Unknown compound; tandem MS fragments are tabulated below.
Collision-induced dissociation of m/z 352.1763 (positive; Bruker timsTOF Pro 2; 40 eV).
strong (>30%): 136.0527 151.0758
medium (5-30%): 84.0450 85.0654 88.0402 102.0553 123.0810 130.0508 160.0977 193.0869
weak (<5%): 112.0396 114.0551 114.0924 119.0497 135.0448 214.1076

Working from [M+H]+: M = 352.1763 - 1.0073 = 351.1690 Da.
There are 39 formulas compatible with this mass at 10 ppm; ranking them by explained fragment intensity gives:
C18H25NO6 +2.4 ppm, 100%
C16H22FN5O3 -4.7 ppm, 100%
C17H26N3O3P -6.1 ppm, 98%
C11H25N7O4S +0.4 ppm, 93%
C12H26N5O5P +5.3 ppm, 93%
Parsimony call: C18H25NO6 (+2.4 ppm, RDBE 7) beats C16H22FN5O3, which covers the fragments equally but needs more heteroatom kinds.
Fragment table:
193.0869 C11H13O3+, loss of C7H13NO3
160.0977 C7H14NO3+, loss of C11H12O3
151.0758 C9H11O2+, loss of C9H15NO4
136.0527 C8H8O2+, loss of C10H18NO4
130.0508 C5H8NO3+, loss of C13H18O3
123.0810 C8H11O+, loss of C10H15NO5
102.0553 C4H8NO2+, loss of C14H18O4
88.0402 C3H6NO2+, loss of C15H20O4
85.0654 C5H9O+, loss of C13H17NO5
Structural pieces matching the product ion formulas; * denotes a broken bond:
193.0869 *C(=O)CCOc1ccc(C)cc1OC
160.0977 *N(CC(=O)O)C1CCOCC1
151.0758 *COc1ccc(C)cc1OC
136.0527 *Oc1ccc(C)cc1OC
This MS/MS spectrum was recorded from COc1cc(C)ccc1OCCC(=O)N(CC(=O)O)C1CCOCC1, which has the formula C18H25NO6.
